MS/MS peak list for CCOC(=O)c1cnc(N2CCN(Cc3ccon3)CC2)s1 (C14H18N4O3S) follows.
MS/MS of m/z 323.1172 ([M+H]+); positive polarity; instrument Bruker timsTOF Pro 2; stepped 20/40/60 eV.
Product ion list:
ms2 <- data.frame(mz = c(323.118, 171.023, 254.096, 199.054, 82.065, 197.038, 173.030, 127.033, 80.050, 226.065, 100.022),
  intensity = c(100, 65, 36, 27, 21, 19, 10, 9, 8, 7, 6),
  assignment = c("C14H19N4O3S+", NA, "C11H16N3O2S+", "C8H11N2O2S+", "C5H8N+", "C8H9N2O2S+", NA, "C5H7N2S+", "C5H6N+", "C9H12N3O2S+", "C4H6NS+"))
Ion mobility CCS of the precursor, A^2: 177.4
